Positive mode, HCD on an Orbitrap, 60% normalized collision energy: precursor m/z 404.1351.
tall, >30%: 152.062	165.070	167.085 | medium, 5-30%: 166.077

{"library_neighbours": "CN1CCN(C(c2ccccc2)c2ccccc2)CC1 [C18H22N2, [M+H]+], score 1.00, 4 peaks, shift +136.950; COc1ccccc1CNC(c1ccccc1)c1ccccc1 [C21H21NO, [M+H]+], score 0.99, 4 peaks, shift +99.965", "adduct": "[M+H]+", "formula": "C21H17N5O4", "smiles": "O=C(O)Cn1cnc2c(NC(=O)OC(c3ccccc3)c3ccccc3)ncnc21"}
